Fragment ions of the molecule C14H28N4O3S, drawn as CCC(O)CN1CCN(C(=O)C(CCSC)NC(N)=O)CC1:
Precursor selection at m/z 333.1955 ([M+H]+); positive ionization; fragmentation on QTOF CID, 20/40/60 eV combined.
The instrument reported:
- large (>30%): 159.150,290.191,333.197
- medium (5-30%): 104.053,141.139,147.059,316.171
- small (<5%): 98.097
CCS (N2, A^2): 177.4
